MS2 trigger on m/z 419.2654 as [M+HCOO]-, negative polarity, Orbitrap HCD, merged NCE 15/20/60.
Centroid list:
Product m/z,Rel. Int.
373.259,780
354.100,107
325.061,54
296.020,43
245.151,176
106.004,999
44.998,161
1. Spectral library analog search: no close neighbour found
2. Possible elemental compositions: C21H34N4O2 (-2.6 ppm), C17H30N10 (+4.6 ppm), C21H39FO2S (+4.6 ppm); 11 CHNOPSFCl formulas within 5 ppm
3. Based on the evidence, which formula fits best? C21H34N4O2
4. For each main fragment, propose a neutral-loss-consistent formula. 373.259 C21H33N4O2-; 106.004 C4N3O-
5. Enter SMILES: CCCCC1CCC(c2nc(C#N)c(NCCCN3CCOCC3)o2)CC1
